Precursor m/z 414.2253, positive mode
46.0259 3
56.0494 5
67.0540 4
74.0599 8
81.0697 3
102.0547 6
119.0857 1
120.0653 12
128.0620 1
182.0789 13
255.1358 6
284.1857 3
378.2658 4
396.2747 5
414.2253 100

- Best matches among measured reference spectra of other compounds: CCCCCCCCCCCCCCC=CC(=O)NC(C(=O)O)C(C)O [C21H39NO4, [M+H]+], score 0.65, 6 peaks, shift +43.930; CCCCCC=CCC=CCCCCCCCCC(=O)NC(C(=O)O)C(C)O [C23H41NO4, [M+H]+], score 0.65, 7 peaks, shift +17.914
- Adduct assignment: [M+Na]+
- Candidate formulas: C22H33NO5 (+0.5 ppm), C15H33N7O3S (-1.2 ppm), C15H30F5N5O (-2.5 ppm), C17H34ClN5O3 (+2.7 ppm), C17H34ClF4N3 (-4.2 ppm); 17 CHNOPSFCl formulas within 5 ppm
- Neutral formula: C22H33NO5
- Annotated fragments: 255.1358 C15H20NaO2+, 182.0789 C7H13NNaO3+, 102.0547 C4H8NO2+, 74.0599 C3H8NO+, 56.0494 C3H6N+
- Classification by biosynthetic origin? Terpenoids / Sesquiterpenoids
- What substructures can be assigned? ester; lactone; amide
- Connectivity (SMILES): CC(=O)NC(C(=O)OC1CCC(C)(C)C2CCC3=C(COC3=O)C12C)C(C)C
- Title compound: Purpuride
- Occurs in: Penicillium purpurogenum
- Instrument: Orbitrap ID-X, MSn scans merged into one pseudo-MS2
- Collision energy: NCE 20/40/45/60 merged
